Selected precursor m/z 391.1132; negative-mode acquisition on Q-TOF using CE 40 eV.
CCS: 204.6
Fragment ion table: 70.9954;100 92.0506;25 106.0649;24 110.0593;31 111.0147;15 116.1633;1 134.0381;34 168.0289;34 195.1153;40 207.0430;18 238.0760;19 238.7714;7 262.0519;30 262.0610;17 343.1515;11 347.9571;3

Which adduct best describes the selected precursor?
[M-H]-
Composition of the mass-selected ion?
C19H20FN2O4S-
Main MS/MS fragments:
111.0147 C5H5NS-, 110.0593 C6H8NO-, 106.0649 C7H8N-, 92.0506 C6H6N-
What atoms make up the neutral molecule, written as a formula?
C19H21FN2O4S
Does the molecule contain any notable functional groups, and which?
carboxylic acid; amide; benzene ring; thiazole; aryl fluoride
What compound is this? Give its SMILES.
C1CC(N(CC(=O)O)C(=O)c2sc(Cc3ccc(F)cc3)nc2C)CCO1
Compound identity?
2-(1-{2-[(4-fluorophenyl)methyl]-4-methyl-1,3-thiazol-5-yl}-N-(oxan-4-yl)formamido)acetic acid
